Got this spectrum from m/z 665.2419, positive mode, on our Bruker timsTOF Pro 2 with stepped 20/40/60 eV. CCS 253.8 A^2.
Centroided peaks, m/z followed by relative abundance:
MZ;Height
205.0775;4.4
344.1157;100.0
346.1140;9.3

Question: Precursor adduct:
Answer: [2M+Na]+
Question: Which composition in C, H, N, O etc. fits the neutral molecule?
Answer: C14H19N5O2S
Question: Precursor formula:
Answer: C28H38N10NaO4S2+
Question: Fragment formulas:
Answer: 205.0775 C9H14N2NaS+
Question: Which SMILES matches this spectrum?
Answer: Cc1nc2c(s1)CCCC2CNC(=O)Cn1ncn(C)c1=O
